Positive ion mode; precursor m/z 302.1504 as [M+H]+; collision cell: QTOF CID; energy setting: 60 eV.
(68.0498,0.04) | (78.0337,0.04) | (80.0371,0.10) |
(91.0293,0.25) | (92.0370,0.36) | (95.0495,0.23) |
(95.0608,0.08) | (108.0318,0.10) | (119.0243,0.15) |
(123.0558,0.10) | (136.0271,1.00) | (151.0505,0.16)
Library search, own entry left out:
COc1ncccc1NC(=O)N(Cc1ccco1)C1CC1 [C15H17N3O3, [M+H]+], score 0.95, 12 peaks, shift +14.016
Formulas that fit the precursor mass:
C16H19N3O3 (+1.6 ppm), C14H21F2N3S (+2.3 ppm), C15H24ClNO3 (-4.5 ppm), C16H22ClF2N (+7.4 ppm), C9H24FN5OS2 (+8.3 ppm); 31 CHNOPSFCl formulas within 10 ppm
Q: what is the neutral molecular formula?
C16H19N3O3
Label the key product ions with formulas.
151.0505 C7H7N2O2+, 136.0271 C6H4N2O2+, 95.0495 C6H7O+, 92.0370 C5H4N2+, 91.0293 C5H3N2+
Inferred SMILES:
COc1ncccc1NC(=O)N(Cc1ccc(C)o1)C1CC1
